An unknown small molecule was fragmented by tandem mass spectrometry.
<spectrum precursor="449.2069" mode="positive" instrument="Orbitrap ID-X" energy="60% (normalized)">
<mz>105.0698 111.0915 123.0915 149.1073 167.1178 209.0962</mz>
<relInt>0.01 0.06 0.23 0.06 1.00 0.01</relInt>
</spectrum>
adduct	[M+H]+
formula	C26H28N2O5
smiles	c1cc2c(=O)c(Oc3cc(C)cc(C)c3)coc2cc1OCC(O)Cn1nc(C)c(C)c1C
